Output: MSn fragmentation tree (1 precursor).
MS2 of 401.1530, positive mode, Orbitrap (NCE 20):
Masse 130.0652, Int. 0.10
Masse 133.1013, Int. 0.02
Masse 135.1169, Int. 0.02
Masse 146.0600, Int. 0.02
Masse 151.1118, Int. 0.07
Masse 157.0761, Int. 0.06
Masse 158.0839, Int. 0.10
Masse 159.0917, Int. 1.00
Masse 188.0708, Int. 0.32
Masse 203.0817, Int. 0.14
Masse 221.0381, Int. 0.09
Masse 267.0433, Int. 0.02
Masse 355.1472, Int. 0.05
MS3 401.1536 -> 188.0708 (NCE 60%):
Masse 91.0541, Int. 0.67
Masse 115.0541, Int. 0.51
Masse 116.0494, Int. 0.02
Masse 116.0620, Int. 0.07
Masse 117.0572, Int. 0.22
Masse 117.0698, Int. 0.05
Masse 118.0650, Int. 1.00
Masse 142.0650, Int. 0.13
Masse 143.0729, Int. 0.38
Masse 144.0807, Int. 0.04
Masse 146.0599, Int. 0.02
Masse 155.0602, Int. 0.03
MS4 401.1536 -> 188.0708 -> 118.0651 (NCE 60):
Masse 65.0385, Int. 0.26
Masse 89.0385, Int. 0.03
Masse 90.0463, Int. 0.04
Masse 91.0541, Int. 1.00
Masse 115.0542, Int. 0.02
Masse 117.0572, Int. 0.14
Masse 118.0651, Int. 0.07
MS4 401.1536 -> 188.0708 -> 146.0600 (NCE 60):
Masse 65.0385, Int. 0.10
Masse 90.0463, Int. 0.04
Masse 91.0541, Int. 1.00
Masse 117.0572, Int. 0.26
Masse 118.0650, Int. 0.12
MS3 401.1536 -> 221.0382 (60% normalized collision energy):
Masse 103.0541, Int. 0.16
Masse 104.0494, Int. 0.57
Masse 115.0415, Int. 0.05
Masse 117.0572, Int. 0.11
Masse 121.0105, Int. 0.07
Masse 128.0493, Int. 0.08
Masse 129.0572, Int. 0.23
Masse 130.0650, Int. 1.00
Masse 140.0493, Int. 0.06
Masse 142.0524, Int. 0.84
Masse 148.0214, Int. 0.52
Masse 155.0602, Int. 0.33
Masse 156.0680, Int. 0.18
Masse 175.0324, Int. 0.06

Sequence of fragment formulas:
C21H25N2O4S+ -(C10H15NO2S)-> C11H10NO2+ -(C3H2O2)-> C8H8N+
C21H25N2O4S+ -(C10H15NO2S)-> C11H10NO2+ -(C2H2O)-> C9H8NO+
C21H25N2O4S+ -(C11H16O2)-> C10H9N2O2S+
- Which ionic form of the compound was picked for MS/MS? [M+H]+
- Formula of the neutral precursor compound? C21H24N2O4S
- What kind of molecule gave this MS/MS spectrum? Benzenesulfonamides
- Give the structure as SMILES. O=S(=O)(NC(Cc1c[nH]c2ccccc12)C(=O)O)c1c(C)c(C)cc(C)c1C
